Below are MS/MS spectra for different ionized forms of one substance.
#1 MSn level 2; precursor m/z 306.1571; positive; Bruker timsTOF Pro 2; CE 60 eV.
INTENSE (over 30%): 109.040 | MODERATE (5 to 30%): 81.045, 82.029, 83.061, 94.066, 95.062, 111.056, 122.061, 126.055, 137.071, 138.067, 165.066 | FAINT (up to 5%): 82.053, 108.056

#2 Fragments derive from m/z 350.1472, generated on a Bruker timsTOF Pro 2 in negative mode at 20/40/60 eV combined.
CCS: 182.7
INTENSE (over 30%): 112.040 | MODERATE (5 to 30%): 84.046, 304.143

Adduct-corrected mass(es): 305.1498 from 306.1571 as [M+H]+; 305.1490 from 350.1472 as [M+HCOO]-.
FORMULA: C14H19N5O3
FRAGMENTS: from the [M+H]+ precursor, 165.066 C8H9N2O2+, 122.061 C7H8NO+, 109.040 C5H5N2O+, 95.062 C5H7N2+, 94.066 C6H8N+
SMILES: CNC(=O)C1CC(=O)N(C2CN(C(=O)c3ccnn3C)C2)C1
